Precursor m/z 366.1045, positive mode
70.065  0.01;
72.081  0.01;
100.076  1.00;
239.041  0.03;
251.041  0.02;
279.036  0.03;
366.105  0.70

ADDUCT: [M+H]+
CANDIDATE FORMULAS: C17H20ClN3O2S (+2.0 ppm), C13H10F3N9O (+3.2 ppm), C16H9F2N9 (+6.4 ppm); 115 CHNOPSFCl formulas within 10 ppm
FORMULA: C17H20ClN3O2S
FRAGMENTS: 100.076 C5H10NO+
RDBE: 9
NAME: N-{5-[(3-chloro-4-methylphenyl)methyl]-1,3-thiazol-2-yl}-2-(morpholin-4-yl)acetamide
SMILES: C1CN(CC(=O)Nc2ncc(Cc3ccc(C)c(Cl)c3)s2)CCO1
INSTRUMENT: Bruker timsTOF Pro 2
COLLISION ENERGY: 20/40/60 eV combined
CCS: 194.4
